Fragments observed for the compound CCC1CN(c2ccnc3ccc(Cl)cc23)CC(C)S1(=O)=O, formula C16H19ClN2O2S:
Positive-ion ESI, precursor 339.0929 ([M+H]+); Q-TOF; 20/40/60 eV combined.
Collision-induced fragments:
over 30%	339.0947 [C16H20ClN2O2S+]
5 to 30%	191.0386 [C10H8ClN2+], 177.0348, 192.0585, 217.0536 [C12H10ClN2+], 203.0382 [C11H8ClN2+], 219.0689 [C12H12ClN2+], 178.0331
CCS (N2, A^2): 176.0
